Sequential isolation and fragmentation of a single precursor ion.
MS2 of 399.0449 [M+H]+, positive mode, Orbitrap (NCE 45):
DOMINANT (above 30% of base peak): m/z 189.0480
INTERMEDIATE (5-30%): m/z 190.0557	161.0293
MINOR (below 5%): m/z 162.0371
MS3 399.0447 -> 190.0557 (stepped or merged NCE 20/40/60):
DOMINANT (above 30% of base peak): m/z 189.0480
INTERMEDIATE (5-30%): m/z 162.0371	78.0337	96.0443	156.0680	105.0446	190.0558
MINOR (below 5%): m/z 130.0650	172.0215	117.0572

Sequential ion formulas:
C17H14F3N2O2S2+ -(C7H4F3O2S)-> C10H10N2S+
{"formula": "C17H13F3N2O2S2", "smiles": "O=S(=O)(NCc1ccnc(-c2ccsc2)c1)c1ccccc1C(F)(F)F"}
